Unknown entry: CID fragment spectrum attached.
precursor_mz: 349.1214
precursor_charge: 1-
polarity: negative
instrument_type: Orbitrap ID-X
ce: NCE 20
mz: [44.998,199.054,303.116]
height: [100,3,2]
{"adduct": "[M+HCOO]-", "formula": "C16H20N2O2S", "rdbe": "8", "groups": "alcohol; urea; benzene ring; thiophene", "smiles": "C(CNC(=O)NCCc1ccccc1)C(O)c1ccsc1"}
